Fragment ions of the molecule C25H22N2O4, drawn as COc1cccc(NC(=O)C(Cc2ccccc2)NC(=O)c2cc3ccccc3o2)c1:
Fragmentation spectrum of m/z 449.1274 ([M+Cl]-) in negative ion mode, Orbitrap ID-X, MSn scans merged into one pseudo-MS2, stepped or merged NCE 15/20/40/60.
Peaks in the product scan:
ProductMz I(rel)    label
-----------------------------
252.102   100
413.149   72        C25H21N2O4-
295.107   30        C17H15N2O3-
41.998    19        CNO-
160.040   11        C9H6NO2-
122.060   9         C7H8NO-
117.034   6         C8H5O-
236.070   5
